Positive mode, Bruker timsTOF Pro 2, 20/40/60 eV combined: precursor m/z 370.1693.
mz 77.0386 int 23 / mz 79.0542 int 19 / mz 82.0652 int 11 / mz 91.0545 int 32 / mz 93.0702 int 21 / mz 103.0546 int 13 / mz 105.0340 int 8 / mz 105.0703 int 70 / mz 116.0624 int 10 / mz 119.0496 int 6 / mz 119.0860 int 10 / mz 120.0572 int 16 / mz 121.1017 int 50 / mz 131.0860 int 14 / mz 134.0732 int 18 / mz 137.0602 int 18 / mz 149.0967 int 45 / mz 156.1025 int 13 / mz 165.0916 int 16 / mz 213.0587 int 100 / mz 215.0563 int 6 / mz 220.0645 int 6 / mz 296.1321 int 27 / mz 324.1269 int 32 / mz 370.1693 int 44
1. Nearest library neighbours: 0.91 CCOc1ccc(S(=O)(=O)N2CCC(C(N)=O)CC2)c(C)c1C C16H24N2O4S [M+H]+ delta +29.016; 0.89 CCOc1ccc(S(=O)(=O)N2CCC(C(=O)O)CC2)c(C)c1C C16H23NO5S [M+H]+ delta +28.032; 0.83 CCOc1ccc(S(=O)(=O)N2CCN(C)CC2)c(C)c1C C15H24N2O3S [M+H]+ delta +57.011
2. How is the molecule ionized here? [M+H]+
3. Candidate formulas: C18H27NO5S (+2.8 ppm), C21H24ClN3O (+3.3 ppm), C16H24ClF4N3 (+6.9 ppm); 60 CHNOPSFCl formulas within 10 ppm
4. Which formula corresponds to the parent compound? C18H27NO5S
5. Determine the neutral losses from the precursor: C2H6O (ethanol) to 324.1269
6. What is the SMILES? CCOC(=O)C1CCN(S(=O)(=O)c2ccc(OCC)c(C)c2C)CC1
7. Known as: ethyl 1-(4-ethoxy-2,3-dimethylbenzenesulfonyl)piperidine-4-carboxylate
